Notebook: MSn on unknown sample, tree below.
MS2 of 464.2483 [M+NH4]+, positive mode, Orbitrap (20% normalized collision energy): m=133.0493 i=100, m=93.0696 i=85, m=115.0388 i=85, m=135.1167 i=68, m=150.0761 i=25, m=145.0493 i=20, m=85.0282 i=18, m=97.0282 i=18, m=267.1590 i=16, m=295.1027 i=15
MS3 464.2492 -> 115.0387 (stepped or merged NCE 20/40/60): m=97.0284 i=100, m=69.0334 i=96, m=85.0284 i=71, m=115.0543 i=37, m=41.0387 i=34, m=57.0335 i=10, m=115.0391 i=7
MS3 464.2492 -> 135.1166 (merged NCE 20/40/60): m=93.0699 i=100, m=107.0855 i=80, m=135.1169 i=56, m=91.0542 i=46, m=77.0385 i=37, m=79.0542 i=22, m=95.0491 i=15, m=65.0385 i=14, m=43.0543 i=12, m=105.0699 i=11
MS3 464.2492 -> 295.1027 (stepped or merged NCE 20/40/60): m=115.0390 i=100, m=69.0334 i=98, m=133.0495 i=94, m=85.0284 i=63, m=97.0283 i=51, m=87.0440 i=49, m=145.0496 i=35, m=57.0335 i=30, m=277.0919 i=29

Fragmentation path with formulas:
C21H38NO10+ -(C16H31NO7)-> C5H7O3+
C21H38NO10+ -(C11H23NO10)-> C10H15+
C21H38NO10+ -(C10H19NO)-> C11H19O9+
{"formula": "C21H34O10", "smiles": "C1(OCC2=CCC3CC2C3(C)C)OC(COC2OCC(O)(CO)C2O)C(O)C(O)C1O"}
